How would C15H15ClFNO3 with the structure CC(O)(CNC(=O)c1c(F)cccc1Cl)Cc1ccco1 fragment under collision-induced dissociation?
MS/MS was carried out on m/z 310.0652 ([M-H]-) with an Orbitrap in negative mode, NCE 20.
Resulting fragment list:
41.998 100% = CNO-
98.024 70% = C4H4NO2-
128.991 36% = C6H3ClF-
180.066 85% = C9H10NO3-
